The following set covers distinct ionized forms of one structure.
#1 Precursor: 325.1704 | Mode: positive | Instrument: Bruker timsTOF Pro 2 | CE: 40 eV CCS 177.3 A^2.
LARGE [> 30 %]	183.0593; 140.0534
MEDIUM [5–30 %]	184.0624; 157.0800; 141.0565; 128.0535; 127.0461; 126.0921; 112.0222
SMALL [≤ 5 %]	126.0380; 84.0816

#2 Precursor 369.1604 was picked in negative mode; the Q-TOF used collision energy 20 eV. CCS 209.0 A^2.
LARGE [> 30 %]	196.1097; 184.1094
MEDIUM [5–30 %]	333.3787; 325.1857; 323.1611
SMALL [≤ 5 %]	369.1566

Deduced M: 324.1631 from 325.1704 as [M+H]+; 324.1622 from 369.1604 as [M+HCOO]-.
{"formula": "C15H24N4O2S", "fragments": "from the [M+H]+ precursor, 183.0593 C8H11N2OS+; 140.0534 C7H10NS+; 128.0535 C6H10NS+; 127.0461 C6H9NS+; 112.0222 C5H6NS+", "smiles": "CC(=O)N1CCC(NC(=O)NCC(C)c2nc(C)cs2)CC1"}
